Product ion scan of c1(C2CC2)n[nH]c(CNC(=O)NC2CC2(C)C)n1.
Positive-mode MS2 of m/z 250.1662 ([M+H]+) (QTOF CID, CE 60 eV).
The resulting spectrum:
mz,intensity,formula
68.050,100,C4H6N+
69.070,6,C5H9+
70.066,12,C4H8N+
71.074,8,C4H9N+
82.040,8,C3H4N3+
86.097,7,C5H12N+
94.066,2,C6H8N+
110.072,17,C5H8N3+
121.064,3,
122.072,66,C6H8N3+
Collision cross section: 163.5
